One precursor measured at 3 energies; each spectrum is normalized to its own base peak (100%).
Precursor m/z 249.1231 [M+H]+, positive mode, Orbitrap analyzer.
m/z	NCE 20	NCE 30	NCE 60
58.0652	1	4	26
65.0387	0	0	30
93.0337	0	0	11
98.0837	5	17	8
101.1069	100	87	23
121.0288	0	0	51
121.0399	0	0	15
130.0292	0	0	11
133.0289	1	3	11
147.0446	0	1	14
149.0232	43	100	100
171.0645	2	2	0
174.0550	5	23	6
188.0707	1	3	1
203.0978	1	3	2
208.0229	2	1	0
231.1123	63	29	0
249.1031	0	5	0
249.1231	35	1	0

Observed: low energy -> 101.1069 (C5H13N2+) base peak; high energy -> 149.0232 (C8H5O3+) base peak.
Fragments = 231.1123 C13H15N2O2+, 174.0550 C10H8NO2+, 149.0232 C8H5O3+, 133.0289 C8H5O2+, 130.0292 C8H4NO+, 121.0288 C7H5O2+, 101.1069 C5H13N2+, 98.0837 C5H10N2+
Formula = C13H16N2O3
Smiles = O=C(c1ccccc1C(=O)O)N1CCN(C)CC1
